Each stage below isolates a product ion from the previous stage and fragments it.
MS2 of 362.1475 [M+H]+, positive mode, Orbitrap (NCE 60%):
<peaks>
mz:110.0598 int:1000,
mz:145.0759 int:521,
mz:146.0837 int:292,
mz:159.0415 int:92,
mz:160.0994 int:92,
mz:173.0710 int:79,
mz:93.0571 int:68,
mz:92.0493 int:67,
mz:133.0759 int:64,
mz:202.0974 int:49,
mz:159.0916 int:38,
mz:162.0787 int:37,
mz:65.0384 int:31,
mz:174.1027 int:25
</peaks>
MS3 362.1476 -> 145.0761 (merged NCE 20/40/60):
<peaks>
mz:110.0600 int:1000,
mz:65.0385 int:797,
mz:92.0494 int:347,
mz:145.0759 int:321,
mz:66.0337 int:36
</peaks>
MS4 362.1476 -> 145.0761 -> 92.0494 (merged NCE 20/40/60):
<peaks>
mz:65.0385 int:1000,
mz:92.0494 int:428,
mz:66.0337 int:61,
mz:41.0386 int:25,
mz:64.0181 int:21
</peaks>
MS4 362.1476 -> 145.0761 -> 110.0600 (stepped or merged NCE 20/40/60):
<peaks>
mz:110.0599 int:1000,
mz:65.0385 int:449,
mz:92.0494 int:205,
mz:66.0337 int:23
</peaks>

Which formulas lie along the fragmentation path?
C19H19F3N3O+ -(C10H10F3NO)-> C9H9N2+ -(C3H3N)-> C6H6N+
What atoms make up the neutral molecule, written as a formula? C19H18F3N3O. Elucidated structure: c1(C(=O)N(C)Cc2cccc(C(F)(F)F)c2)c(C)nc2cc(C)ccn12.
